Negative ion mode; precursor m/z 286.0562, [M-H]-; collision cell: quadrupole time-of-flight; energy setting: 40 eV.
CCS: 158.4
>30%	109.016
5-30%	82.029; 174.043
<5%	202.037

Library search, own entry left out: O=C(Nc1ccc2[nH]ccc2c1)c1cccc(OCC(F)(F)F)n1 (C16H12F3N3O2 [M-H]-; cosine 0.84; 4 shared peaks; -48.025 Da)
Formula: C10H8F3N5O2
Major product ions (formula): 174.043 C7H4N5O-; 109.016 C3HN4O-
Structure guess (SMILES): c1nc(OCC(F)(F)F)ccc1C(=O)Nc1nnc[nH]1
